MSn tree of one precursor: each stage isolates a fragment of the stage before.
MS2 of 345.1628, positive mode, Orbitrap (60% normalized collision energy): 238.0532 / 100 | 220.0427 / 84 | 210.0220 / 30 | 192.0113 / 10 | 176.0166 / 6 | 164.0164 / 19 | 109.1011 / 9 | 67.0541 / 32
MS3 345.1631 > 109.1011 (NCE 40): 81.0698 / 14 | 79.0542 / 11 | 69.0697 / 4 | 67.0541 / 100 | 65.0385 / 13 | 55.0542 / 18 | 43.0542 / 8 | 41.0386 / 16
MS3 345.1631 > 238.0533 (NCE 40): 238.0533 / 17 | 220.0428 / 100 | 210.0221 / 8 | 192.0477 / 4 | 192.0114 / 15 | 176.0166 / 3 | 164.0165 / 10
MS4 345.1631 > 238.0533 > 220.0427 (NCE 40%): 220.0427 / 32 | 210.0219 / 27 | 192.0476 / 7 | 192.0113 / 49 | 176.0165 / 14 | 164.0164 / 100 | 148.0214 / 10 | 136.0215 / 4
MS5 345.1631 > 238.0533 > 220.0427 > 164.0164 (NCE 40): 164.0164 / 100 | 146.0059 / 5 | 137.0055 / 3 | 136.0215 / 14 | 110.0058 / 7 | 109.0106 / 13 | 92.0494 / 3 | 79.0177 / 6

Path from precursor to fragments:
C19H25N2O2S+ -(C11H12N2O2S)-> C8H13+
adduct: [M+H]+
formula: C19H24N2O2S
smiles: O=c1c2c(C(=O)NCCC3=CCCCC3)c(C)sc2ccn1CC
name: N-[2-(CYCLOHEX-1-EN-1-YL)ETHYL]-5-ETHYL-2-METHYL-4-OXO-4H,5H-THIENO[3,2-C]PYRIDINE-3-CARBOXAMIDE
